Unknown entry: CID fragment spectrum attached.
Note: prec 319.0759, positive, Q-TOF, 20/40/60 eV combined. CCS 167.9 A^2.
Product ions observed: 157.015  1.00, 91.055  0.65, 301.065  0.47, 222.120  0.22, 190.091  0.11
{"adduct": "[M+H]+", "fragments": "301.065 C15H13N2O3S+, 91.055 C7H7+", "formula": "C15H14N2O4S", "rdbe": "10", "groups": "carboxylic acid, amide, benzene ring, thiazole", "smiles": "Cc1nc(CNC(=O)C2COc3ccccc32)sc1C(=O)O", "name": "2-{[(2,3-dihydro-1-benzofuran-3-yl)formamido]methyl}-4-methyl-1,3-thiazole-5-carboxylic acid"}
